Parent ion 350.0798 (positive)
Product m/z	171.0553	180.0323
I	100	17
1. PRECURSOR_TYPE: [M+H]+
2. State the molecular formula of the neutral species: C18H12ClN5O
3. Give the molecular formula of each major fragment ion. 180.0323 C8H7ClN3+; 171.0553 C10H7N2O+
4. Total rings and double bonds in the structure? 15
5. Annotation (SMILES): c12cccnc1cccc2NC(=O)c1ncn(-c2ccc(Cl)cc2)n1
6. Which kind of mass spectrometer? Orbitrap ID-X
7. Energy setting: NCE 45
